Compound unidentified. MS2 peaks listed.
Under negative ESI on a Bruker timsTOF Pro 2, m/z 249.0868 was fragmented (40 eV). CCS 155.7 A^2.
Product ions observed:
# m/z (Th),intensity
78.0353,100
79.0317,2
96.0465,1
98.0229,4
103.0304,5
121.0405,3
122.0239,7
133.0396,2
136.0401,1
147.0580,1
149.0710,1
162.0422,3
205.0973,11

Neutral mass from [M-H]-: 249.0868 + 1.0073 = 250.0941 Da.
Candidates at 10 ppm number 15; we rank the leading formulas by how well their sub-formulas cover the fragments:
C12H14N2O4 -5.1 ppm, 98%
C7H15ClN6O2 -1.7 ppm, 91%
C8H10N8O2 +5.6 ppm, 90%
C10H13F3N2O2 +4.7 ppm, 88%
Most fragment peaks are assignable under C12H14N2O4, so it is kept (-5.1 ppm, RDBE 7).
Peak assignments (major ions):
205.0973 C11H13N2O2-, loss of carbon dioxide (CO2)
122.0239 C6H4NO2-, loss of C6H9NO2
103.0304 C6H3N2-, loss of C6H10O4
98.0229 C4H4NO2-, loss of C8H9NO2
78.0353 C5H4N-, loss of C7H9NO4
Taken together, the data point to CC1(NC(=O)c2ccnc(C(=O)O)c2)CCOC1 (C12H14N2O4).
